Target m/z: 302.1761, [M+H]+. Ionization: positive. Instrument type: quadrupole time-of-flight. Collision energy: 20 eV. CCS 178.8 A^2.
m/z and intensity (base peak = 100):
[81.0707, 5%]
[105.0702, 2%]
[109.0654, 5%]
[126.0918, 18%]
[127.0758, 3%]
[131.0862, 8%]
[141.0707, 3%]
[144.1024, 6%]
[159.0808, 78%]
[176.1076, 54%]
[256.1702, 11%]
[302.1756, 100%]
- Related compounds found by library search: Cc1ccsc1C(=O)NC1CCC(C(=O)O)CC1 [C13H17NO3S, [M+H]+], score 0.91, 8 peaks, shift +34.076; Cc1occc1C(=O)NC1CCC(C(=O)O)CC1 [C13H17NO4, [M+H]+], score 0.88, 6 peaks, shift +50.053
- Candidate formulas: C18H23NO3 (+3.4 ppm), C13H24ClN5O (+6.3 ppm), C11H20FN7O2 (+8.5 ppm); 17 CHNOPSFCl formulas within 10 ppm
- Write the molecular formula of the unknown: C18H23NO3
- Inferred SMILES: Cc1ccccc1C1CC1C(=O)NC1CCC(C(=O)O)CC1
